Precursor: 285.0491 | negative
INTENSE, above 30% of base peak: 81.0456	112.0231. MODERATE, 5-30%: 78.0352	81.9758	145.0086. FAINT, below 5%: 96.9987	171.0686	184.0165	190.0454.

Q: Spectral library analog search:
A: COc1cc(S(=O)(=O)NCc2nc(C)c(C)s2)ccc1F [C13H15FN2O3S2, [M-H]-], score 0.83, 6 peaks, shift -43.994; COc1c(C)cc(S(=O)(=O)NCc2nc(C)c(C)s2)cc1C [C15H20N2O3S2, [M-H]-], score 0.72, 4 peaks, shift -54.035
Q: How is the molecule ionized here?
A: [M-H]-
Q: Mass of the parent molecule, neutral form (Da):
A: 286.0558
Q: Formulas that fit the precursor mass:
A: C10H14N4O2S2 (+2.0 ppm), C15H8F2N2O2 (+3.5 ppm), C11H17Cl2FO3 (+8.7 ppm); 48 CHNOPSFCl formulas within 10 ppm
Q: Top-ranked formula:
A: C10H14N4O2S2
Q: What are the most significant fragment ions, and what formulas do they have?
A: 145.0086 C4H5N2O2S-, 112.0231 C5H6NS-, 81.0456 C4H5N2-
Q: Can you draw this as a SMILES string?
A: c1c(S(=O)(=O)NCc2nc(C)c(C)s2)cnn1C
Q: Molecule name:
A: N-[(4,5-dimethyl-1,3-thiazol-2-yl)methyl]-1-methyl-1H-pyrazole-4-sulfonamide
Q: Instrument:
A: Bruker timsTOF Pro 2
Q: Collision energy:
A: 40 eV
Q: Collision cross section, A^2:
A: 168.5
